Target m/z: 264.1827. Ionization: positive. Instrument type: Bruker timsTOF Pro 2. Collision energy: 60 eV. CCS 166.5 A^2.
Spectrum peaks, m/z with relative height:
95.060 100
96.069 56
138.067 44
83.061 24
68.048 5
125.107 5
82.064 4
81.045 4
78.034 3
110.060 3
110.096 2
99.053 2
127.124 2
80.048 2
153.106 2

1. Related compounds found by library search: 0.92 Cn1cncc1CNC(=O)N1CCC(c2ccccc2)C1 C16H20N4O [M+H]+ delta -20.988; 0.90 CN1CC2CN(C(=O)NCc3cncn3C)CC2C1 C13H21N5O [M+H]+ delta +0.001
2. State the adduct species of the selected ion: [M+H]+
3. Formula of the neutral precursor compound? C13H21N5O
4. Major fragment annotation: 138.067 C6H8N3O+, 96.069 C5H8N2+, 95.060 C5H7N2+, 83.061 C4H7N2+, 68.048 C4H6N+
5. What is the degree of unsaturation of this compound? 6
6. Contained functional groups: tertiary amine, urea, pyrrolidine, imidazole
7. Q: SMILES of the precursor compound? CN1CC2CCN(C(=O)NCc3cncn3C)C2C1
